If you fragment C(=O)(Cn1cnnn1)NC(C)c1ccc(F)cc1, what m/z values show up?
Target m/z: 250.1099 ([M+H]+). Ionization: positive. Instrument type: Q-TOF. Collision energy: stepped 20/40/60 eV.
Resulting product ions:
over 30% at m/z 103.055 [C8H7+]	123.061 [C8H8F+].
5 to 30% at m/z 77.039 [C6H5+]	103.051.
up to 5% at m/z 100.050	102.043	117.070	117.072	121.043 [C8H6F+]	121.049.
